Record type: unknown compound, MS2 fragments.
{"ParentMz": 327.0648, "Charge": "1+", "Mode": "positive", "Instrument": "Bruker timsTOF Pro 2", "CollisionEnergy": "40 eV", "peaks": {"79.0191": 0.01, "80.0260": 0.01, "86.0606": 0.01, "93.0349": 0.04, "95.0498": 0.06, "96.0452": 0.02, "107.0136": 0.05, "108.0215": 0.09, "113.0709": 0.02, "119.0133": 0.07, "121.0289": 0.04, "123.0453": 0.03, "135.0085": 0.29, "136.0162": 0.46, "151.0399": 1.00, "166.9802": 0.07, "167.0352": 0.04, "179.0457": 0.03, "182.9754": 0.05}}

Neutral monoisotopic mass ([M+H]+): 327.0648 - 1.0073 = 326.0575 Da
formula_candidates=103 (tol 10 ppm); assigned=C13H14N2O6S; error=+0.8 ppm; rdbe=8
Product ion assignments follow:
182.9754 C7H3O4S+, loss of C6H12N2O2
166.9802 C7H3O3S+, loss of C6H12N2O3
151.0399 C8H7O3+, loss of C5H8N2O3S
135.0085 C7H3O3+, loss of C6H12N2O3S
119.0133 C7H3O2+, loss of C6H12N2O4S
108.0215 C6H4O2+, loss of C7H11N2O4S
107.0136 C6H3O2+, loss of C7H12N2O4S
95.0498 C6H7O+, loss of C7H8N2O5S
93.0349 C6H5O+, loss of C7H10N2O5S
Fragment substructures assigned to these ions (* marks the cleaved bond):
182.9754 *C(=O)c1cc(S(*)(=O)=O)ccc1O
151.0399 *c1ccc(O)c(C(=O)OC)c1
135.0085 *OC(=O)c1cc(*)ccc1O
119.0133 *C(=O)c1cc(*)ccc1O
Candidate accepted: O(C)C(=O)c1cc(S(=O)(=O)Nc2c(C)noc2C)ccc1O, C13H14N2O6S.
